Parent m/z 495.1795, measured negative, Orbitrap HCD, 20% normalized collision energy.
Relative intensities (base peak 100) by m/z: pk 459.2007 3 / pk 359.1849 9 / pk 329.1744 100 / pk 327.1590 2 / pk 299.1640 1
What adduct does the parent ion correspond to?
[M+Cl]-
Exact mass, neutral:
460.2097
Formula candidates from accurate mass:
C25H32O8 (+0.8 ppm), C16H26F2N10O4 (-1.2 ppm), C20H33ClF4N2O3 (-3.2 ppm); 96 CHNOPSFCl formulas within 5 ppm
Which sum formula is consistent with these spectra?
C25H32O8
Chemical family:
Pregnane steroids
Any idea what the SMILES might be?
CC12C=CC(=O)C=C1CCC1C2C(O)CC2(C)C1CCC2(O)C(=O)COC(=O)CCC(=O)O
What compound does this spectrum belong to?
Prednisolone hemisuccinate
